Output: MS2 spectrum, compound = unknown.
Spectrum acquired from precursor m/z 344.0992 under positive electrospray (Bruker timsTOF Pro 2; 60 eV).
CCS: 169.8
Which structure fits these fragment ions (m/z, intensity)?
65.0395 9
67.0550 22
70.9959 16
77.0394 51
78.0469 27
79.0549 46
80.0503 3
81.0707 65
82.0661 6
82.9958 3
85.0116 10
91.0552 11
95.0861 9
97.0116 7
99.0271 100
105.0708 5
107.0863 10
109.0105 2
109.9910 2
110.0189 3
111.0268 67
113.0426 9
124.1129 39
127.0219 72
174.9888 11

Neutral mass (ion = [M+H]+): 344.0992 - 1.0073 = 343.0919 Da.
formula_candidates=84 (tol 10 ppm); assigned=C15H21NO4S2; error=+2.1 ppm; rdbe=6
Observed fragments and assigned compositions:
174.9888 C6H7O2S2+, loss of C9H15NO2
124.1129 C8H14N+, loss of C7H8O4S2
111.0268 C6H7S+, loss of C9H15NO4S
99.0271 C5H7S+, loss of C10H15NO4S
81.0707 C6H9+, loss of C9H13NO4S2
79.0549 C6H7+, loss of C9H15NO4S2
78.0469 C6H6+, loss of C9H16NO4S2
77.0394 C6H5+, loss of C9H17NO4S2
67.0550 C5H7+, loss of C10H15NO4S2
Substructures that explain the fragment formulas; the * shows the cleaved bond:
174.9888 *S(=O)(=O)c1sc(C)cc1C
124.1129 *C1CC2CCCCC2N1*
111.0268 *c1sc(C)cc1C
81.0707 *C1CCCCC1*
It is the C15H21NO4S2 compound drawn as Cc1cc(C)c(S(=O)(=O)N2C(C(=O)O)CC3CCCCC32)s1.
